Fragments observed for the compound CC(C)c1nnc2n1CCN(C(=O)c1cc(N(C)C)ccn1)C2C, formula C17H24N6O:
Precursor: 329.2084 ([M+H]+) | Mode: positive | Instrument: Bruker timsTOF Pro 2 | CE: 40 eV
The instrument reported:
mz,intensity,formula
94.0657,3,
106.0534,2,C6H6N2+
121.0767,100,C7H9N2+
138.1029,11,C7H12N3+
139.0876,7,
148.0876,3,C8H10N3+
149.0715,10,C8H9N2O+
165.0984,2,
192.1136,41,C10H14N3O+
CCS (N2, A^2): 185.3
